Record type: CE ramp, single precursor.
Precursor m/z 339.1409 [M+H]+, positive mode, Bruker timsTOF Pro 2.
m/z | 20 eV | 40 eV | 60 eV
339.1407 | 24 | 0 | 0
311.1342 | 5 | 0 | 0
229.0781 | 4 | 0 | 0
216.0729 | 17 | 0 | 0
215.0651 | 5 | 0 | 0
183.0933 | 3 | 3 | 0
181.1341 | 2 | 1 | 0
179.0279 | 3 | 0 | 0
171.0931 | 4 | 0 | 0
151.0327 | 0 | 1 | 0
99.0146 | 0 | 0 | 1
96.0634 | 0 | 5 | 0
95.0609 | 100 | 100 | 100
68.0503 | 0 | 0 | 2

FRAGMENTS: 95.0609 C5H7N2+
FORMULA: C14H19FN6OS
SMILES: CN(CC1CC(F)CN1Cc1ccnn1C)C(=O)c1cnns1
